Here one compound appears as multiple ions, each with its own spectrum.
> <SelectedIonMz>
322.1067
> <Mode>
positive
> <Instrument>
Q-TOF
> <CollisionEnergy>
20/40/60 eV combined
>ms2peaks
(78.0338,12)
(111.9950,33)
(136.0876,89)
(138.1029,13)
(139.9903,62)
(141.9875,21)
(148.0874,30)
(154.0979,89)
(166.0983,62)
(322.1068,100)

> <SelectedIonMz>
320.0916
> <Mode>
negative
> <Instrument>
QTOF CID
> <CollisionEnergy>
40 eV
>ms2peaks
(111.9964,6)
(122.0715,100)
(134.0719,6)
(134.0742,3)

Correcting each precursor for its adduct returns 321.0994 from 322.1067 as [M+H]+, 321.0989 from 320.0916 as [M-H]-.
FORMULA	C14H16ClN5O2
FRAGMENTS	from the [M-H]- precursor, 134.0719 C7H8N3-; 122.0715 C6H8N3-; 111.9964 C5H3ClN-
SMILES	Cc1nnc(C2OCCC2CNC(=O)c2ccncc2Cl)[nH]1
